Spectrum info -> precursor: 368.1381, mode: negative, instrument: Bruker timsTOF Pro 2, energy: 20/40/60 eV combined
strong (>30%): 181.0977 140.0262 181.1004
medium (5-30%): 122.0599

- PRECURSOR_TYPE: [M+HCOO]-
- Suggest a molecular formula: C16H22ClN3O2
- What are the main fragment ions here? 181.0977 C9H13N2O2-; 122.0599 C7H8NO-
- Proposed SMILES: CNC(=O)C1CCCN1C(=O)CCNc1ccc(C)c(Cl)c1
